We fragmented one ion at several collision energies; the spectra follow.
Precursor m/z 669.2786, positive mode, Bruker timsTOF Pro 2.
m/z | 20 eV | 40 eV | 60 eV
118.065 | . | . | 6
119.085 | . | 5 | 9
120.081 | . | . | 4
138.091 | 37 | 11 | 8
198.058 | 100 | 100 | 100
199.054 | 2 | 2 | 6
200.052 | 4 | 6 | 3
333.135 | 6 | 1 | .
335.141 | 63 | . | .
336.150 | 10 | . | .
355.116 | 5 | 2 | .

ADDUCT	[2M+H]+
FORMULA	C17H22N2O3S
SMILES	COc1cc(C)ccc1NC(C)c1ccc(NS(C)(=O)=O)cc1
